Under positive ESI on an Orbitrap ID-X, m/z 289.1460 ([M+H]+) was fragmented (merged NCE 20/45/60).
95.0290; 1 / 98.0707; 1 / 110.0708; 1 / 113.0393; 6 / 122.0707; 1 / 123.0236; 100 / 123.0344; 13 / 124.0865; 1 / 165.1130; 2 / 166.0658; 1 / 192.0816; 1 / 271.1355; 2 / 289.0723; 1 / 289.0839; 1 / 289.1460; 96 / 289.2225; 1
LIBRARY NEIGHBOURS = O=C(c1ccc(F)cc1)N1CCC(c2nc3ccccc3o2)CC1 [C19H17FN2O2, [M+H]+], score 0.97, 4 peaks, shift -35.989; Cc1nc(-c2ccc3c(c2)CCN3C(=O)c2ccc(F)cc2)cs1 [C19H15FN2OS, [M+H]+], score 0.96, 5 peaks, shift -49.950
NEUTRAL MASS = 288.1386
FORMULA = C15H17FN4O
RDBE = 9
SMILES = Cn1ccnc1N1CCN(C(=O)c2ccc(F)cc2)CC1
